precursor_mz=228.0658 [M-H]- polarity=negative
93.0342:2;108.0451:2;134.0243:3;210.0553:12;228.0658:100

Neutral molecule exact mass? 229.0739
Molecular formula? C13H11NO3
Peak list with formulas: 210.0553 C13H8NO2-
Molecule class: Benzene and substituted derivatives / Anilides
Compound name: osalmid
Write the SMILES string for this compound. O=C(Nc1ccc(O)cc1)c1ccccc1O
Instrument: Orbitrap ID-X
Energy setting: NCE 20%
